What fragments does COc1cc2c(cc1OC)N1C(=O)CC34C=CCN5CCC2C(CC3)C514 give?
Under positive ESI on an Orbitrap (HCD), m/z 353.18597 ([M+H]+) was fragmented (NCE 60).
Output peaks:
117.05716 37
118.06491 44
120.08054 36
132.08055 100
148.11191 46
158.09628 37 C11H12N+
190.08622 34
266.11750 40 C17H16NO2+
